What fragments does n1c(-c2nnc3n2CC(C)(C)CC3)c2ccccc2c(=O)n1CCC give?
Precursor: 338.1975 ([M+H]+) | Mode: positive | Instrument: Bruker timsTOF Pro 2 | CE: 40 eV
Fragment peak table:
- +++ (above 30% of base peak): 296.151 [C16H18N5O+] 338.198 [C19H24N5O+]
- ++ (5-30%): 198.067 227.081 [C11H9N5O+] 240.092 [C12H10N5O+] 254.105 [C13H12N5O+] 269.128 [C14H15N5O+] 282.136 [C15H16N5O+]
CCS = 184.0
